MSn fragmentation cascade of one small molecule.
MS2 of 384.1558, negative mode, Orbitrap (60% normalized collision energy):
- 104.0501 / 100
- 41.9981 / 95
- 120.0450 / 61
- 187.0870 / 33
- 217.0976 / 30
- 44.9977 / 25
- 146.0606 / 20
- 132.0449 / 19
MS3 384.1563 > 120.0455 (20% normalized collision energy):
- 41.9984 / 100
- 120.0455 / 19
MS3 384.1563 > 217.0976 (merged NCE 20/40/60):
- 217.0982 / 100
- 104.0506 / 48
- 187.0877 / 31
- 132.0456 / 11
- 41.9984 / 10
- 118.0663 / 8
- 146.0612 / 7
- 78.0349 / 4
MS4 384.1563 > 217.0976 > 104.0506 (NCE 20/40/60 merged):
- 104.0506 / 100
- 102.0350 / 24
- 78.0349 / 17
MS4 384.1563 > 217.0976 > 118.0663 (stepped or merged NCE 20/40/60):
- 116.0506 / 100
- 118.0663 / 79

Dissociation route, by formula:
C20H22N3O5- -(C13H16N2O4)-> C7H6NO-
C20H22N3O5- -(C8H9NO3)-> C12H13N2O2- -(C5H7NO2)-> C7H6N-
C20H22N3O5- -(C8H9NO3)-> C12H13N2O2- -(C4H5NO2)-> C8H8N-
Question: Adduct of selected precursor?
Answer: [M+HCOO]-
Question: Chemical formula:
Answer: C19H21N3O3
Question: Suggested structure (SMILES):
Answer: O=C(NC(Cc1cccnc1)C(=O)NC1CCOC1)c1ccccc1
